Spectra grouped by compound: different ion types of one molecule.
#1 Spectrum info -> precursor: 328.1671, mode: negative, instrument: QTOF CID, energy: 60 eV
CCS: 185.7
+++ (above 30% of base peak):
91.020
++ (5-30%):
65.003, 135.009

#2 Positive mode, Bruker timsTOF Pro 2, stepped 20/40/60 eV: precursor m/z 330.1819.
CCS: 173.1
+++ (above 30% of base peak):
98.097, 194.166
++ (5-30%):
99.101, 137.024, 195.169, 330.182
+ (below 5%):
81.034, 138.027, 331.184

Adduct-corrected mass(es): 329.1744 from 328.1671 as [M-H]-, 329.1746 from 330.1819 as [M+H]+.
Best-fit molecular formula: C18H23N3O3. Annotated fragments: from the [M-H]- precursor, 135.009 C7H3O3-; 91.020 C6H3O-; 65.003 C4HO-. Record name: 2-{4-[(3,5-dimethyl-1H-pyrazol-1-yl)methyl]piperidine-1-carbonyl}benzene-1,3-diol. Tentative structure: c1(C(=O)N2CCC(Cn3nc(C)cc3C)CC2)c(O)cccc1O.
